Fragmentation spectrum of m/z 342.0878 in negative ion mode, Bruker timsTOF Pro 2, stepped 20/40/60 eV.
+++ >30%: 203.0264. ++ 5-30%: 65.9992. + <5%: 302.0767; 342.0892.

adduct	[M-H]-
formula	C15H13F4N3O2
rdbe	9
smiles	O=C(Cc1nc2cc(F)ccc2c(=O)[nH]1)N(CC(F)(F)F)C1CC1
